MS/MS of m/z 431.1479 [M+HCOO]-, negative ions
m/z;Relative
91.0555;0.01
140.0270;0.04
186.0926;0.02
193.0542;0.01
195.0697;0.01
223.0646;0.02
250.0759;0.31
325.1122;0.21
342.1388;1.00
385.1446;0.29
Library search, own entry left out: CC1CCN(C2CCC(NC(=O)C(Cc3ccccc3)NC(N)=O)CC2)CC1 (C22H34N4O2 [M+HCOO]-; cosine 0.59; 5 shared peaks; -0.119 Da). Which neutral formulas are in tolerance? C13H19F5N6O2 (+1.9 ppm), C20H23ClN4O2 (-3.3 ppm), C18H19F5N4 (-8.5 ppm), C12H28Cl2N8S (-9.8 ppm); 113 CHNOPSFCl formulas within 10 ppm. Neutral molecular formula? C20H23ClN4O2. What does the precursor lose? CH2O2 (formic acid from the adduct) to 385.1446. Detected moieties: amide, aniline nitrogen, urea, benzene ring, pyrrolidine, aryl chloride. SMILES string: NC(=O)NC(Cc1ccccc1)C(=O)NC1CCN(c2ccc(Cl)cc2)C1. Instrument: Bruker timsTOF Pro 2. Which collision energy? stepped 20/40/60 eV. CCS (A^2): 202.5.
